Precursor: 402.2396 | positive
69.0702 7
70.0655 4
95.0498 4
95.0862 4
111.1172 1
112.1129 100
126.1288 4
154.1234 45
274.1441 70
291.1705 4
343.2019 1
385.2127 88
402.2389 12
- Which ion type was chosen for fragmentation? [M+H]+
- Based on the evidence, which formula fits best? C22H31N3O4
- Which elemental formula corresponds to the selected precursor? C22H32N3O4+
- Note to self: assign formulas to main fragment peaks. 385.2127 C22H29N2O4+; 274.1441 C16H20NO3+; 154.1234 C9H16NO+; 112.1129 C7H14N+; 69.0702 C5H9+
- Compound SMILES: CC1CCCC(C)N1C(=O)COc1ccc(C(=O)NC2(CC(N)=O)CCC2)cc1
- Instrument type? Bruker timsTOF Pro 2
- Which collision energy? 20/40/60 eV combined
- Collision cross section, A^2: 211.6
